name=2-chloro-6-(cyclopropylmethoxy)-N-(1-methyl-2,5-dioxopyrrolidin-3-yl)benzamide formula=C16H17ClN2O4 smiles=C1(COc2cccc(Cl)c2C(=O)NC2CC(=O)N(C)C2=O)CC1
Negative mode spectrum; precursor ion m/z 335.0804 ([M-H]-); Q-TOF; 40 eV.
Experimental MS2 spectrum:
m/z 83.025=100% 97.041=16% 126.994=7% 153.030=67% 178.005=19%
